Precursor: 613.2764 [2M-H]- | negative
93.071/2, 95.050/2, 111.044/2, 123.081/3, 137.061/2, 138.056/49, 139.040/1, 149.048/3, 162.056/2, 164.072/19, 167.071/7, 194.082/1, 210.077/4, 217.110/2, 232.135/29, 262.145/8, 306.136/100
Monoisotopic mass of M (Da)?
307.1420
Which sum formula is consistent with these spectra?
C16H21NO5
Molecular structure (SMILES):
Cc1coc(C)c1C(=O)NC1CCOC2(C1)CC(C(=O)O)C2
Instrument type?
Bruker timsTOF Pro 2
Which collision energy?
60 eV
CCS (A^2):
249.6
